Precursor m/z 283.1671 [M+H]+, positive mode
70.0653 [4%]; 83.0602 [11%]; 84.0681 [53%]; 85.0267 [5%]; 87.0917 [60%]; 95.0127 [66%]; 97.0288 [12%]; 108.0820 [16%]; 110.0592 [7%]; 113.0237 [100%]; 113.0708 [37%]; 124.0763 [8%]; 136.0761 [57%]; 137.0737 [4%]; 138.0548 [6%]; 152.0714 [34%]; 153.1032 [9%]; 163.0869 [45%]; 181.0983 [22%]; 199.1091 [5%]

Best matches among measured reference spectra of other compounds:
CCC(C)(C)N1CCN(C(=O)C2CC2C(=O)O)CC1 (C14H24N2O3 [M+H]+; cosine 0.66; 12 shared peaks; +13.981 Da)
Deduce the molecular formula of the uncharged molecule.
C14H22N2O4
Proper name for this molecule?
1-[4-(2,2-dimethylpropanoyl)piperazine-1-carbonyl]cyclopropane-1-carboxylic acid
What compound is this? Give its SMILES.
CC(C)(C)C(=O)N1CCN(C(=O)C2(C(=O)O)CC2)CC1
Instrument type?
Bruker timsTOF Pro 2
Energy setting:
40 eV
Collision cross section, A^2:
163.0
